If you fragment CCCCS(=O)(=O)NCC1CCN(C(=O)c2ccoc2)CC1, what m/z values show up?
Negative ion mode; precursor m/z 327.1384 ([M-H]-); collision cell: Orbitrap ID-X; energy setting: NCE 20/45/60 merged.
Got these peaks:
mz,intensity
61.970,2
63.962,21
64.970,28
67.018,9
78.973,3
79.981,19
91.981,5
136.043,37
178.087,3
207.113,2
253.065,3
271.075,4
327.137,100
